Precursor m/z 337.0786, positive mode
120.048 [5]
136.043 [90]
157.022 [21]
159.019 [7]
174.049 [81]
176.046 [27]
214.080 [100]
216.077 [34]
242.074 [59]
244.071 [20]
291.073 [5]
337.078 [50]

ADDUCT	[M+H]+
NEUTRAL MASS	336.0711
FORMULA	C13H18ClFN2O3S
FRAGMENTS	291.073 C12H17ClFN2OS+; 242.074 C12H14ClFNO+; 214.080 C11H14ClFN+; 174.049 C8H10ClFN+; 157.022 C8H7ClF+; 136.043 C4H10NO2S+; 120.048 C4H10NOS+
SMILES	CC(C)(NS(C)(=O)=O)C(=O)NCCc1ccc(F)cc1Cl
INSTRUMENT	Bruker timsTOF Pro 2
COLLISION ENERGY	20 eV
CCS	168.0
